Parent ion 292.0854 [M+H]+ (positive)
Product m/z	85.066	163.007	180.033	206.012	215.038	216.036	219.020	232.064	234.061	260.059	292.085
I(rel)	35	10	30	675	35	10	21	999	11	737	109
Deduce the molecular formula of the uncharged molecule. C14H14ClN3O2. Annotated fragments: 260.059 C13H11ClN3O+; 232.064 C12H11ClN3+; 206.012 C9H5ClN3O+; 85.066 C5H9O+. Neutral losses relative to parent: CH4O (methanol) to 260.059. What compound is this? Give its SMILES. COC(C(=O)Nc1ccc2cc(Cl)cnc2n1)C1CC1. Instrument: Bruker timsTOF Pro 2. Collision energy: 20 eV. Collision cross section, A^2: 166.1.
